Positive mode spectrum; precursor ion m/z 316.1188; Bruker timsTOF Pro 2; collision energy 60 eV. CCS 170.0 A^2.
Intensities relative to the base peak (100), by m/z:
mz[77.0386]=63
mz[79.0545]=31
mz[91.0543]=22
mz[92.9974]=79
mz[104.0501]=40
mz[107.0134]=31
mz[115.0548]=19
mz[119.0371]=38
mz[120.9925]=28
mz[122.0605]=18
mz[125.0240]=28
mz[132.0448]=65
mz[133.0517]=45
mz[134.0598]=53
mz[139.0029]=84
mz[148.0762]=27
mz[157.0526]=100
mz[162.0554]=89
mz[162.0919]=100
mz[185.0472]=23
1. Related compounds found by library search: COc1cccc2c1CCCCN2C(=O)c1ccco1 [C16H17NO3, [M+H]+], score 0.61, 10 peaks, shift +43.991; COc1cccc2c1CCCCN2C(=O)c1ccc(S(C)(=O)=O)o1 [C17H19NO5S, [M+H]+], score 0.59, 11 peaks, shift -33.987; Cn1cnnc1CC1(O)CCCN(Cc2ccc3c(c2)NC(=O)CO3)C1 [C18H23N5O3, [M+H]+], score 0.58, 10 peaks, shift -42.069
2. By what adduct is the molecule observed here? [M+H]+
3. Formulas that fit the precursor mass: C8H19F2N7S2 (+1.2 ppm), C9H19ClFN5O4 (+1.8 ppm), C8H19FN5O5P (+2.3 ppm), C17H17NO5 (+2.7 ppm), C9H22ClN5O3S (-5.3 ppm); 42 CHNOPSFCl formulas within 10 ppm
4. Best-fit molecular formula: C17H17NO5
5. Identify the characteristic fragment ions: 77.0386 = phenyl
6. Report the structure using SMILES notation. COc1ccc2c(c1)CCCCN2C(=O)c1cc(C(=O)O)co1
